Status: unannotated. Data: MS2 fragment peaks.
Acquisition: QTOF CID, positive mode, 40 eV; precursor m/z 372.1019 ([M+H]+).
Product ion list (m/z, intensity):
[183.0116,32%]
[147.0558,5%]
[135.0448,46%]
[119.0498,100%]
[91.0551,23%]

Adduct [M+H]+ -> M = 372.1019 - 1.0073 = 371.0946 Da
For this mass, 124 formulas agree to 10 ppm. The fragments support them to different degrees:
C11H17N9O2S2 -0.1 ppm, 100%
C16H11F2N7O2 +1.1 ppm, 100%
C18H17N3O4S +1.7 ppm, 100%
C19H13N7S -1.9 ppm, 100%
While C18H17N3O4S and C19H13N7S explain an equal share of the peaks, the assignment goes to C18H17N3O4S (+1.7 ppm, RDBE 12).
Fragment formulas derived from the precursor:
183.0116 C8H7O3S+, loss of C10H11N3O
119.0498 C8H7O+, loss of C10H11N3O3S
91.0551 C7H7+, loss of C11H11N3O4S; benzyl/tropylium
The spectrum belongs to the C18H17N3O4S compound Cc1ccc(-c2nnc(NS(=O)(=O)c3ccc4c(c3)CCO4)o2)c(C)c1.
